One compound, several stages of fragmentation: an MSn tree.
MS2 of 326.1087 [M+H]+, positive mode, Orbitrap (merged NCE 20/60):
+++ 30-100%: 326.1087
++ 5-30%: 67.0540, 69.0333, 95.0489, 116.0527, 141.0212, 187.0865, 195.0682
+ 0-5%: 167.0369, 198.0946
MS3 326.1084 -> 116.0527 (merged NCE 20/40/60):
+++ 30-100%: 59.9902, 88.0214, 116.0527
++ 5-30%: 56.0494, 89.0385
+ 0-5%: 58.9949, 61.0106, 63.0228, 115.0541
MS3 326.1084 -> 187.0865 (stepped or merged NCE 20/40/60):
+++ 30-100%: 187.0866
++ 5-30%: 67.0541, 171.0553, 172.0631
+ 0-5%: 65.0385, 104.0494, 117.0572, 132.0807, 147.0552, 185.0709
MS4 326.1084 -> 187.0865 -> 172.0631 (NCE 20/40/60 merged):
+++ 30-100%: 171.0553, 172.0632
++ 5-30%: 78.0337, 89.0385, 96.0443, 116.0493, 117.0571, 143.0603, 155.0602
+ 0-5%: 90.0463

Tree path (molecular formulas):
C15H21ClN3OS+ -(C10H11ClN2O)-> C5H10NS+
C15H21ClN3OS+ -(C4H10ClNS)-> C11H11N2O+ -(CH3)-> C10H8N2O+
1. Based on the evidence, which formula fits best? C15H20ClN3OS
2. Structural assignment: O=C(C1CCCN(c2ccncc2Cl)C1)N1CCSCC1
3. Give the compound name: 4-[1-(3-chloropyridin-4-yl)piperidine-3-carbonyl]thiomorpholine
